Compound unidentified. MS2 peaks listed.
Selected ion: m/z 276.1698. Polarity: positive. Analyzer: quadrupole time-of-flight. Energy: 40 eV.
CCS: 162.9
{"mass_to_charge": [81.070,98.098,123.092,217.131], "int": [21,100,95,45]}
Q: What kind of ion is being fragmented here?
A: [M+H]+
Q: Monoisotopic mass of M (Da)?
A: 275.1634
Q: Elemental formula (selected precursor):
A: C15H22N3O2+
Q: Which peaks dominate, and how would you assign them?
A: 123.092 C7H11N2+; 98.098 C6H12N+; 81.070 C6H9+
Q: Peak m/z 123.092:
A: C7H11N2+
Q: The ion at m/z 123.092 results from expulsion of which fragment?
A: C8H11NO2
Q: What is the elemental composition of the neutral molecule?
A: C15H21N3O2
Q: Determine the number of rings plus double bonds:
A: 7
Q: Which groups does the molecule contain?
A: amide
Q: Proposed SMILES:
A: CC(=O)NC1(c2noc(C3CC=CC3)n2)CCCCC1
